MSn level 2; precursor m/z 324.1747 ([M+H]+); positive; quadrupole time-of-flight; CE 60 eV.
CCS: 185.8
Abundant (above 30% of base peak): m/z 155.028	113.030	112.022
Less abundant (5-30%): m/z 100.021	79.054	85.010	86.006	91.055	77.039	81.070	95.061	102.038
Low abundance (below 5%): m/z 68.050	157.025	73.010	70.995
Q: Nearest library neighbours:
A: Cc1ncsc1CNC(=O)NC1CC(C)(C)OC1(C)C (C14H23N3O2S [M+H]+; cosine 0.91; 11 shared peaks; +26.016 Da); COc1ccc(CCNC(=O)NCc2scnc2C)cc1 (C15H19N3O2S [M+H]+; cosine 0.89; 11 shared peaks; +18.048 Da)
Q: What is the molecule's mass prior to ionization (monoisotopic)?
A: 323.1667
Q: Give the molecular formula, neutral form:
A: C16H25N3O2S
Q: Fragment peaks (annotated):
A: 155.028 C6H7N2OS+; 113.030 C5H7NS+; 112.022 C5H6NS+
Q: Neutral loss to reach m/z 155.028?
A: C10H19NO
Q: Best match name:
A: 3-{3-ethoxyspiro[3.4]octan-1-yl}-1-[(4-methyl-1,3-thiazol-5-yl)methyl]urea
Q: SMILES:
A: CCOC1CC(NC(=O)NCc2scnc2C)C12CCCC2
